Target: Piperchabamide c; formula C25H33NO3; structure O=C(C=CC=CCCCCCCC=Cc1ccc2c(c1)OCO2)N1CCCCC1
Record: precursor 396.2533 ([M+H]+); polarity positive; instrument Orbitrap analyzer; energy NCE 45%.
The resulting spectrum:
[69.0696] 21 C5H9+
[81.0332] 11 C5H5O+
[86.0961] 25 C5H12N+
[98.0962] 22 C6H12N+
[112.0754] 23 C6H10NO+
[131.0489] 30 C9H7O+
[135.0438] 100 C8H7O2+
[161.0595] 11 C10H9O2+
